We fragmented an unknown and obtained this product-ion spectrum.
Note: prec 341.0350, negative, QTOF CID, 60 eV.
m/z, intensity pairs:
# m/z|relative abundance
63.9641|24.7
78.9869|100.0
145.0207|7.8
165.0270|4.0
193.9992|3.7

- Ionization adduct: [M-H]-
- Which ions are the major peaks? 193.9992 C7H4ClF3N-, 165.0270 C8H3F2N2-, 78.9869 CH3O2S-, 63.9641 O2S-
- what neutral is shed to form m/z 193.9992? C5H9NO2S
- What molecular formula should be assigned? C12H14ClF3N2O2S
- Index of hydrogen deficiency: 5
- Which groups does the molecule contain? sulfone, pyridine, trifluoromethyl, aryl chloride
- What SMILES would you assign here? CC(Nc1ncc(C(F)(F)F)cc1Cl)C1(S(C)(=O)=O)CC1
